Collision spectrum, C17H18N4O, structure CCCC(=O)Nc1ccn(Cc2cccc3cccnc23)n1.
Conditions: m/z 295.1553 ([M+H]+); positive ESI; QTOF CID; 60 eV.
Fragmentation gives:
dominant (over 30%): 115.0545 141.0577 [C10H7N+] 142.0655 [C10H8N+]. intermediate (5 to 30%): 89.0385 116.0497. minor (up to 5%): 140.0500 [C10H6N+].
Ion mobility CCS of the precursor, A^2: 167.2
